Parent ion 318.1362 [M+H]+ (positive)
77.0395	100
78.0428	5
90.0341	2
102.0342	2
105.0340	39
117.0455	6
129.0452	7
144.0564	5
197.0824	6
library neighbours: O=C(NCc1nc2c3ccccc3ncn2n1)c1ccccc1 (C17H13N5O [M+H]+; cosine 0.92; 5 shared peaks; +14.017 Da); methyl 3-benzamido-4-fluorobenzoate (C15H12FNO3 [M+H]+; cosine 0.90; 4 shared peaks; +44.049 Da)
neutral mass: 317.1277
formula: C18H15N5O
precursor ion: C18H16N5O+
diagnostic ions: 105.0340 = benzoyl, 77.0395 = phenyl
smiles: c1(C(=O)NC(C)c2nc3c4ccccc4ncn3n2)ccccc1
name: N-(1-{[1,2,4]triazolo[1,5-c]quinazolin-2-yl}ethyl)benzamide
instrument: Bruker timsTOF Pro 2
collision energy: 60 eV
ccs: 175.3
